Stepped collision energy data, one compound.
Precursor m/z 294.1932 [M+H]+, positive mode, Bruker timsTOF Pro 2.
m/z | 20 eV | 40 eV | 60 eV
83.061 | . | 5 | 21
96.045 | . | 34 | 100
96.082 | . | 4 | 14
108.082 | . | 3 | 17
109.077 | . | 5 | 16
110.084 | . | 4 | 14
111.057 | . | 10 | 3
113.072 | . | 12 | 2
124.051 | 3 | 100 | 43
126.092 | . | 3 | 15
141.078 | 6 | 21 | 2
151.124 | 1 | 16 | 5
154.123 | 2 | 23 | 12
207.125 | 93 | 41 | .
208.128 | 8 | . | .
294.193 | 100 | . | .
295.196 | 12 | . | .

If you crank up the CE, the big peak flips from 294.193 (C14H24N5O2+) to 96.045 (C5H6NO+).
Fragments: 207.125 C10H15N4O+, 154.123 C9H16NO+, 151.124 C9H15N2+, 141.078 C5H9N4O+, 126.092 C7H12NO+, 124.051 C5H6N3O+, 110.084 C6H10N2+, 109.077 C6H9N2+
Formula: C14H23N5O2
Smiles: Cc1c(C(=O)NC2CCCC2N2CCC(O)C2)nnn1C
